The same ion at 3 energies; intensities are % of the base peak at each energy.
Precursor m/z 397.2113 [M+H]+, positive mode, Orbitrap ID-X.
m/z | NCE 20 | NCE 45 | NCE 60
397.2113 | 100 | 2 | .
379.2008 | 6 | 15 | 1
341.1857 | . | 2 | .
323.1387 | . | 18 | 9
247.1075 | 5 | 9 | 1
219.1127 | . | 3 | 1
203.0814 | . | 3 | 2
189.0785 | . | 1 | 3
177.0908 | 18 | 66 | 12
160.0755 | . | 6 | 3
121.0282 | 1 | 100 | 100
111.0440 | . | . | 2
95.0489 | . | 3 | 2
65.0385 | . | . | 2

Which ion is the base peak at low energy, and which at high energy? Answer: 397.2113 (C23H29N2O4+) and 121.0282 (C7H5O2+), respectively.
Question: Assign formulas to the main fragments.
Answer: 379.2008 C23H27N2O3+, 323.1387 C19H19N2O3+, 177.0908 C11H13O2+, 121.0282 C7H5O2+
Question: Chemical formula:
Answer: C23H28N2O4
Question: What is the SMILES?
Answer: CCCCOc1ccc(C(=O)Nc2ccc(OC)c(N3CCCCC3=O)c2)cc1
